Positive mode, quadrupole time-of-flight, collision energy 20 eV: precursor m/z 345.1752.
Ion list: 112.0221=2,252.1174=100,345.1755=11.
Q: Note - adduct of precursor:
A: [M+H]+
Q: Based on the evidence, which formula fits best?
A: C18H24N4OS
Q: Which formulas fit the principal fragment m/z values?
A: 252.1174 C12H18N3OS+
Q: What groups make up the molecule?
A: tertiary amine, urea, benzene ring, piperidine, thiazole
Q: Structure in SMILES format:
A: Cc1nc(CN2CCC(CNC(=O)Nc3ccccc3)CC2)cs1
